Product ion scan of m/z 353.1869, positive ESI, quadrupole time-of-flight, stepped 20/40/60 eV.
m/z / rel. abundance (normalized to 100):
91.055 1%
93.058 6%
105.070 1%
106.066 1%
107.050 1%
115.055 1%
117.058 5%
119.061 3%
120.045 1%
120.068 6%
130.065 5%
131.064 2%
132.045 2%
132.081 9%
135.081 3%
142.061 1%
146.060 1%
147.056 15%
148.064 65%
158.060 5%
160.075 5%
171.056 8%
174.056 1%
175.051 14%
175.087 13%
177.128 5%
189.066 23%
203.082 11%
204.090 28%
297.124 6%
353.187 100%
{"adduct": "[M+H]+", "formula": "C21H24N2O3", "smiles": "CC(Oc1cccc(C(C)(C)C)c1)C(=O)Nc1cccc2c1CNC2=O", "name": "2-(3-tert-butylphenoxy)-N-(1-oxo-2,3-dihydro-1H-isoindol-4-yl)propanamide"}
